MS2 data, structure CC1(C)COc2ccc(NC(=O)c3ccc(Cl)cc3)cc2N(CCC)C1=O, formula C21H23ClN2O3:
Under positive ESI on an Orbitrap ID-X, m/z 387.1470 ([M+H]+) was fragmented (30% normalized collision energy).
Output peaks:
+++ (30-100%): 138.994 [C7H4ClO+]; 317.105 [C17H18ClN2O2+]
++ (5-30%): 369.136 [C21H22ClN2O2+]; 248.152 [C14H20N2O2+]; 275.058 [C14H12ClN2O2+]; 205.097 [C11H13N2O2+]
+ (0-5%): 302.082
